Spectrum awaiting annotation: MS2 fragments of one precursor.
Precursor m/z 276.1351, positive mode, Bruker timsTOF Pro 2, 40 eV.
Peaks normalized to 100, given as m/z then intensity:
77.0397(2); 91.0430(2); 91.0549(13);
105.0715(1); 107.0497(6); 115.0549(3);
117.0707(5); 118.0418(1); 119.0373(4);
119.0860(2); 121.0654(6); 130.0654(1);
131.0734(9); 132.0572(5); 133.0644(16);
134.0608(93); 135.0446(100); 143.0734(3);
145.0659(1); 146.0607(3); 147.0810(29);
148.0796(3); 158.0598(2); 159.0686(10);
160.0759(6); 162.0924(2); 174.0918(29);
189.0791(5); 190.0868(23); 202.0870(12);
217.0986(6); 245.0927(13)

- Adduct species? [M+H]+
- Neutral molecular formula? C14H17N3O3
- Which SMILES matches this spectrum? c1cc(OC)ccc1-c1nc(CCNC(=O)NC)co1
